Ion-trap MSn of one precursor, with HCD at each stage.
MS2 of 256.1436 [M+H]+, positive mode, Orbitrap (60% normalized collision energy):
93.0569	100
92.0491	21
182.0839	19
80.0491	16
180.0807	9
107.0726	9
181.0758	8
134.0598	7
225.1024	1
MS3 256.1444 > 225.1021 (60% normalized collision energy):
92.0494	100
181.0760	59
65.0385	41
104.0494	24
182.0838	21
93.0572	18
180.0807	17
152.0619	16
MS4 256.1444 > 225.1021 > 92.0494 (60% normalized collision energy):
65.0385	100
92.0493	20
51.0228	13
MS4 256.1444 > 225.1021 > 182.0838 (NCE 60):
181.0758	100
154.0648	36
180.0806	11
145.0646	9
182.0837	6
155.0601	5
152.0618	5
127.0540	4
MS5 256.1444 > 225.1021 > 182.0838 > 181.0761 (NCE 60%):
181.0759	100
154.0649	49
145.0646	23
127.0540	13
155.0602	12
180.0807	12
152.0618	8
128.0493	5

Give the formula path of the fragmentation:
C15H18N3O+ -(CH5N)-> C14H13N2O+ -(C8H7NO)-> C6H6N+
C15H18N3O+ -(CH5N)-> C14H13N2O+ -(C2H3O)-> C12H10N2+ -(H)-> C12H9N2+
Which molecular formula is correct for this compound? C15H17N3O. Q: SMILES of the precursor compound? CNC(=O)c1ccc(C)c(NCc2ccncc2)c1. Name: N,4-dimethyl-3-{[(pyridin-4-yl)methyl]amino}benzamide.
